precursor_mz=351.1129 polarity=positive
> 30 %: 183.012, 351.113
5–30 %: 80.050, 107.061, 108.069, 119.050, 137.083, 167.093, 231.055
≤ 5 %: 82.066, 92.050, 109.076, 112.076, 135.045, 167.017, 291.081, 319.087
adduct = [M+H]+
formula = C15H18N4O4S
fragments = 183.012 C8H7O3S+, 167.093 C7H11N4O+, 137.083 C6H9N4+, 108.069 C6H8N2+, 107.061 C6H7N2+
smiles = COC1CN(S(=O)(=O)c2ccc3c(c2)CCO3)CC1c1c[nH]nn1
name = 4-[(3S,4S)-1-(2,3-dihydro-1-benzofuran-5-sulfonyl)-4-methoxypyrrolidin-3-yl]-1H-1,2,3-triazole
instrument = Bruker timsTOF Pro 2
collision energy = 20 eV
ccs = 182.3
